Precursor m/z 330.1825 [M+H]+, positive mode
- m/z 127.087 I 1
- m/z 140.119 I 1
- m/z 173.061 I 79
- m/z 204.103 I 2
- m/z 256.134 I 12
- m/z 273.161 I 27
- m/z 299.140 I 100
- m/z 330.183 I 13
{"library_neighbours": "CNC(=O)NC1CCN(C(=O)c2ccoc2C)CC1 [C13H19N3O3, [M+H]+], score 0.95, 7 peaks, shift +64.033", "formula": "C18H23N3O3", "fragments": "299.140 C17H19N2O3+, 273.161 C16H21N2O2+, 256.134 C16H18NO2+, 173.061 C11H9O2+", "groups": "amide, urea, benzene ring, piperidine, furan", "smiles": "CCc1ccc2occ(C(=O)N3CCC(NC(=O)NC)CC3)c2c1", "instrument": "Bruker timsTOF Pro 2", "collision_energy": "20 eV"}
